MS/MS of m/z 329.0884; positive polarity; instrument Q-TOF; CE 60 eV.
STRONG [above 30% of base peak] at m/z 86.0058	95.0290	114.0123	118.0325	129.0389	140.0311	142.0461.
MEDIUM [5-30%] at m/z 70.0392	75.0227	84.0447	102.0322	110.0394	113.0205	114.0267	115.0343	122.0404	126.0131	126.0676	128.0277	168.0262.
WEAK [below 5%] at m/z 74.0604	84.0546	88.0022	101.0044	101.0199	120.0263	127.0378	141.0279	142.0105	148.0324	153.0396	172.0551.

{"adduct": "[M+H]+", "neutral_mass": "328.0806", "candidate_formulas": "C13H14F2N4O2S (+1.7 ppm), C8H15ClF2N8S (+4.3 ppm), C13H23ClFO2PS (-5.4 ppm), C10H16Cl2F2N6 (+9.0 ppm); 84 CHNOPSFCl formulas within 10 ppm", "formula": "C13H14F2N4O2S", "groups": "amide; methoxy; thioether; benzene ring; aryl fluoride", "smiles": "COCCn1cnnc1SCC(=O)Nc1cc(F)ccc1F", "name": "N-(2,5-difluorophenyl)-2-{[4-(2-methoxyethyl)-4H-1,2,4-triazol-3-yl]sulfanyl}acetamide"}
